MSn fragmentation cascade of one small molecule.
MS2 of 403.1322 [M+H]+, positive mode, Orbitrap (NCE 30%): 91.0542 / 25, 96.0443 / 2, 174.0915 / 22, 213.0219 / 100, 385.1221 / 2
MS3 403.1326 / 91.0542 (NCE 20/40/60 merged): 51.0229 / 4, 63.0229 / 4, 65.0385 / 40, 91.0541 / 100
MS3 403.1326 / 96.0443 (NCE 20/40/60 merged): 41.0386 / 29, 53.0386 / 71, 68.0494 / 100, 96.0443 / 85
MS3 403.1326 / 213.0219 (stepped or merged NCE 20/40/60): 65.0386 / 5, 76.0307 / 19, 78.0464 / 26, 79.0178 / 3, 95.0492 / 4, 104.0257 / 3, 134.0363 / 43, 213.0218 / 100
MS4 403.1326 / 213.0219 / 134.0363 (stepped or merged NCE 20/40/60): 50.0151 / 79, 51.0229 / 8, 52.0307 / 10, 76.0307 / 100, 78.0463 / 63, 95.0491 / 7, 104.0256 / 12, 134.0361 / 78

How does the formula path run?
C20H23N2O5S+, minus C13H16N2O5S gives C7H7+
C20H23N2O5S+, minus C15H17NO4S gives C5H6NO+
C20H23N2O5S+, minus C11H14N2O gives C9H9O4S+, minus CH3O2S gives C8H6O2+
Formula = C20H22N2O5S
Smiles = O=S(C)(=O)c1ccc(OC)c(C(=O)NC2CCN(Cc3ccccc3)C2=O)c1
